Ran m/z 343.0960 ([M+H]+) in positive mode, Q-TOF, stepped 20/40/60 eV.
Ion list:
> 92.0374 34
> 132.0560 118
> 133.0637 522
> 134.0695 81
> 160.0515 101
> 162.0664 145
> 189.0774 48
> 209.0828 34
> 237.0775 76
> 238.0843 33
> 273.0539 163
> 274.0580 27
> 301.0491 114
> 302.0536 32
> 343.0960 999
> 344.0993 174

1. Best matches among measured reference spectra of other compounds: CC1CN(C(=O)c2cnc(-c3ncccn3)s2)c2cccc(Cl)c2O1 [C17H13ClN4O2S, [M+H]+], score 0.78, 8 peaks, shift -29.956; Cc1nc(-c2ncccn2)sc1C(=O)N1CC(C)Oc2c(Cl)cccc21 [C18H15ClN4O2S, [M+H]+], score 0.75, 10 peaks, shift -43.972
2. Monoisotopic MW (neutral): 342.0884
3. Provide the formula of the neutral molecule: C17H15ClN4O2
4. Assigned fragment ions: 301.0491 C14H10ClN4O2+, 273.0539 C13H10ClN4O+, 162.0664 C8H8N3O+, 133.0637 C9H9O+, 132.0560 C7H6N3+
5. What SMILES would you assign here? Cc1nc2cc(C(=O)N3CC(C)Oc4ccc(Cl)cc43)cnc2[nH]1
